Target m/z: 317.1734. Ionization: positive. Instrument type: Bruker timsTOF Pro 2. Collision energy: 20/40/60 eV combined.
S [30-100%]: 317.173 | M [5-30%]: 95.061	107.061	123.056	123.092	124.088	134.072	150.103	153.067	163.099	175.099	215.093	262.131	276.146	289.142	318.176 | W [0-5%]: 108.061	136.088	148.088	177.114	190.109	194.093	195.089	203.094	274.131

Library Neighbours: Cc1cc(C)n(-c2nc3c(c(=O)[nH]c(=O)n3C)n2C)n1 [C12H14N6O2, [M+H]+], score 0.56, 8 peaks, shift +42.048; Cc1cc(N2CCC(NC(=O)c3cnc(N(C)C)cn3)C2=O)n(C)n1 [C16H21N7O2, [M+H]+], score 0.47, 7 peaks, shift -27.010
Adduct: [M+H]+
Formula: C15H20N6O2
Precursor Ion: C15H21N6O2+
Fragments: 289.142 C13H17N6O2+; 203.094 C10H11N4O+; 177.114 C9H13N4+; 175.099 C9H11N4+; 163.099 C8H11N4+; 95.061 C5H7N2+
Smiles: c1(C)cc(C)n(-c2nc3c(c(=O)n(CC)c(=O)n3C)n2CC)n1
